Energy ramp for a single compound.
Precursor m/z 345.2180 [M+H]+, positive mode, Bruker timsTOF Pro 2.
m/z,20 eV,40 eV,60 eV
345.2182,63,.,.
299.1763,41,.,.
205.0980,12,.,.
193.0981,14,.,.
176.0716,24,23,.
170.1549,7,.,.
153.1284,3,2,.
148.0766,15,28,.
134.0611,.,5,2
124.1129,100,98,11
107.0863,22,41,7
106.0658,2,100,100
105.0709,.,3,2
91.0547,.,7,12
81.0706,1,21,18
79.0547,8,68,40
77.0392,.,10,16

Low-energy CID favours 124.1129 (C8H14N+), whereas high-energy CID favours 106.0658 (C7H8N+).
Molecular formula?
C20H28N2O3
Please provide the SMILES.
CCOC1CC(NC(=O)Cc2ccc(NC(C)=O)cc2)C12CCCC2
